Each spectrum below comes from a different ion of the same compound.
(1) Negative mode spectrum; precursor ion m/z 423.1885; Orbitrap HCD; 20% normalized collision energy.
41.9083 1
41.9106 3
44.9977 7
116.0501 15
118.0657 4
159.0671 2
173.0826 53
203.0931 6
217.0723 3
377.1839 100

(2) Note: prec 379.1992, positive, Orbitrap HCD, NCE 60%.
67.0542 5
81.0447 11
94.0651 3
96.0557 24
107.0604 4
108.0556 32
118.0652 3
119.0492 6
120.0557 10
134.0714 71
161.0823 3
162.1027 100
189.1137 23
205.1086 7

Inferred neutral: 378.1903 from 423.1885 as [M+HCOO]-, 378.1919 from 379.1992 as [M+H]+
1. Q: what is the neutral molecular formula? C19H22N8O
2. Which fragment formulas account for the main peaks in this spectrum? from the [M+H]+ precursor, 189.1137 C10H13N4+; 162.1027 C9H12N3+; 134.0714 C7H8N3+; 108.0556 C5H6N3+; 96.0557 C4H6N3+
3. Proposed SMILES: Cc1ccc(-c2nnn(CC(=O)NC3CCCN(c4cccnn4)C3)n2)cc1
4. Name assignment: 2-[5-(4-methylphenyl)-2H-1,2,3,4-tetrazol-2-yl]-N-[1-(pyridazin-3-yl)piperidin-3-yl]acetamide
